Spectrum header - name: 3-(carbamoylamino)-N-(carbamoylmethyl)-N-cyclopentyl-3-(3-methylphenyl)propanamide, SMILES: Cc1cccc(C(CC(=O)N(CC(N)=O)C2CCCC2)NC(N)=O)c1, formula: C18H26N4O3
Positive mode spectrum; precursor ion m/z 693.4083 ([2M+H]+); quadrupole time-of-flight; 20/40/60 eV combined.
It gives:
98.0973(5) "C6H12N+", 120.0816(17) "C8H10N+", 140.1061(4) "C8H14NO+", 141.1016(10) "C7H13N2O+", 143.1182(9) "C7H15N2O+", 145.0654(14) "C10H9O+", 163.0873(33) "C9H11N2O+", 168.1026(14) "C9H14NO2+", 205.0972(8) "C11H13N2O2+", 270.1489(56) "C17H20NO2+", 313.1553(25) "C18H21N2O3+", 330.1816(43) "C18H24N3O3+", 347.2079(100) "C18H27N4O3+"
